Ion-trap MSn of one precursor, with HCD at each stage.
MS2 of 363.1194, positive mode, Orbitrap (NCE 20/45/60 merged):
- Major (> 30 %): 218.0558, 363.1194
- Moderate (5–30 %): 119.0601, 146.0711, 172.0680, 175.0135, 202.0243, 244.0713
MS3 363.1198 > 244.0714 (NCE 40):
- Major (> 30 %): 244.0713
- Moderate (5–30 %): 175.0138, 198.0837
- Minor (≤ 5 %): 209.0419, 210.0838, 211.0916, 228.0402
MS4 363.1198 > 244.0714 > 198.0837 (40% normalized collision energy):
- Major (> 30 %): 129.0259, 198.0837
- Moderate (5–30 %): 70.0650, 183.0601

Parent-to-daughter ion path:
C16H17F2N6S+ -(C6H5N3)-> C10H12F2N3S+ -(CH2S)-> C9H10F2N3+
adduct	[M+H]+
formula	C16H16F2N6S
smiles	CSc1nc(C(F)F)cc(N2CCN(c3ccc(C#N)nc3)CC2)n1
name	5-{4-[6-(difluoromethyl)-2-(methylsulfanyl)pyrimidin-4-yl]piperazin-1-yl}pyridine-2-carbonitrile
